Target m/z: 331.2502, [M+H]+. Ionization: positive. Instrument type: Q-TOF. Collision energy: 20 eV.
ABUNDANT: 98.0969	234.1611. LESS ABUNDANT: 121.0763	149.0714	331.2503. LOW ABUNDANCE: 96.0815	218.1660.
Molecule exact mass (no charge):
330.2420
Parent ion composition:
C19H31N4O+
Key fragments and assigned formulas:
234.1611 C13H20N3O+, 149.0714 C8H9N2O+, 98.0969 C6H12N+
State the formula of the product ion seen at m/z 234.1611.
C13H20N3O+
How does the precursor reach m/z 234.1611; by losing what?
C6H11N
Anyone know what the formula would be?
C19H30N4O
Sum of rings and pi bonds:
7
Does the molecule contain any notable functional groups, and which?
amide; secondary amine; tertiary amine; pyridine
What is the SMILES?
O=C(CN(Cc1ccccn1)C1CCCNCC1)NCC1CCC1
